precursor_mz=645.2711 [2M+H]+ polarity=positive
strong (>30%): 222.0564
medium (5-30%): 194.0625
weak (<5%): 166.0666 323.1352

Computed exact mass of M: 322.1317
Elemental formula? C19H18N2O3
What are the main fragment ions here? 222.0564 C14H8NO2+, 166.0666 C12H8N+
Can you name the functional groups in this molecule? amide; benzene ring; morpholine
SMILES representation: CC1COCCN1C(=O)c1ccc2noc(-c3ccccc3)c2c1
Name: 5-(3-methylmorpholine-4-carbonyl)-3-phenyl-2,1-benzoxazole
MS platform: Bruker timsTOF Pro 2
CE: 60 eV
Collision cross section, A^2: 247.1
